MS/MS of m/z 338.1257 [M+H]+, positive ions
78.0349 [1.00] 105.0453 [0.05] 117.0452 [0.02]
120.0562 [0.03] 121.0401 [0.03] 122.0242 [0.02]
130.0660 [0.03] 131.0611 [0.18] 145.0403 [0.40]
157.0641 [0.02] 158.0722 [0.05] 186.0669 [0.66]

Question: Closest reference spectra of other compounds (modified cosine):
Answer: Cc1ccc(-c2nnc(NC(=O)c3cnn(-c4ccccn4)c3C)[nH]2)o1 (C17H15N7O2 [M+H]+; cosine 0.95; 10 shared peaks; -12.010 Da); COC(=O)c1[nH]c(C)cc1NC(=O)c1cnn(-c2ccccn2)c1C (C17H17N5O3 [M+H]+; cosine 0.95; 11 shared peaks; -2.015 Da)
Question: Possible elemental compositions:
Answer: C16H20ClN3O3 (-2.7 ppm), C17H15N5O3 (+2.8 ppm), C15H17F2N5S (+3.4 ppm), C12H15F4N5O2 (+6.6 ppm); 59 CHNOPSFCl formulas within 10 ppm
Question: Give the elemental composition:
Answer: C17H15N5O3
Question: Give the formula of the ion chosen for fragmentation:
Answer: C17H16N5O3+
Question: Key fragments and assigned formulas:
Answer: 186.0669 C10H8N3O+; 158.0722 C9H8N3+; 105.0453 C6H5N2+; 78.0349 C5H4N+
Question: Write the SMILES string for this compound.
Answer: c1cccnc1-n1ncc(C(=O)Nc2ccncc2C(=O)OC)c1C
Question: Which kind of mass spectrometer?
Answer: Bruker timsTOF Pro 2
Question: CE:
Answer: 60 eV
Question: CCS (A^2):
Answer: 183.1
